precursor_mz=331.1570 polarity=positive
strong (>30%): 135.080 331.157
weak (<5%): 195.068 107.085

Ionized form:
[M+H]+
Formula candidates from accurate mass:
C19H23ClN2O (-0.5 ppm), C11H25Cl2FN6 (-1.4 ppm), C13H24F2O7 (+2.2 ppm), C17H27FOS2 (+3.0 ppm), C12H20ClFN8 (+4.2 ppm); 22 CHNOPSFCl formulas within 5 ppm
Provide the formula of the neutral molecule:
C19H23ClN2O
Detected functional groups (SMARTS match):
tertiary amine; aniline nitrogen; benzene ring; piperazine; aryl chloride
SMILES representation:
CCOc1ccccc1CN1CCN(c2ccc(Cl)cc2)CC1
Instrument:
Orbitrap ID-X
Collision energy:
NCE 20%
